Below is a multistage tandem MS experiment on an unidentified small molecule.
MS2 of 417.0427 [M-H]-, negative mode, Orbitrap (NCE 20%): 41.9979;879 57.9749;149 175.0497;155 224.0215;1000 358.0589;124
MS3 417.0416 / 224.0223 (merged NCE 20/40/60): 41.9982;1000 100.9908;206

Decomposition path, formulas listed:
C18H14ClN4O4S-, minus C9H7NO2S gives C9H7ClN3O2-
Which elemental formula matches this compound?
C18H15ClN4O4S
Chemotaxonomic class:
N-phenylthioureas
Write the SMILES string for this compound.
COC(=O)c1ccc(NC(=S)NC(=O)c2ccc(Cn3cc(Cl)cn3)o2)cc1
